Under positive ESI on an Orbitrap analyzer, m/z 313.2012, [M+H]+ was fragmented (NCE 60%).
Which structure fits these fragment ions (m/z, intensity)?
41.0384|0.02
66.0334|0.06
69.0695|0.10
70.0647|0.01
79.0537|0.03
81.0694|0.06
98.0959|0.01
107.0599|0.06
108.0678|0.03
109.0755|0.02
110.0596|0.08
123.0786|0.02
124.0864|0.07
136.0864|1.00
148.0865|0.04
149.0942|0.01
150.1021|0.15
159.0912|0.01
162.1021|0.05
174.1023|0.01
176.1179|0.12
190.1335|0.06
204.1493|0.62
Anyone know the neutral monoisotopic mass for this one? 312.1950. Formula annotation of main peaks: 204.1493 C12H18N3+; 150.1021 C8H12N3+; 136.0864 C7H10N3+. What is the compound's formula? C18H24N4O. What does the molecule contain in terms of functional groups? aniline nitrogen; pyridine; piperidine; pyrimidine. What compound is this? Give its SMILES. Cc1cc(OCC2CCN(c3ncnc(C)c3C)CC2)ccn1.
